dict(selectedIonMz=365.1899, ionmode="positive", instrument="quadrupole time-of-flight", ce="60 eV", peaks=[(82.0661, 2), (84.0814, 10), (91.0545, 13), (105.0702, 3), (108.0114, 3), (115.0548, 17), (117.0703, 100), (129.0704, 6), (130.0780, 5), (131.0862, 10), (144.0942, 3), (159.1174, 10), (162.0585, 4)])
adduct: [M+H]+
formula: C19H28N2O3S
smiles: CC1(C)CCC(NC(=O)C2CCN(S(C)(=O)=O)CC2)c2ccccc21
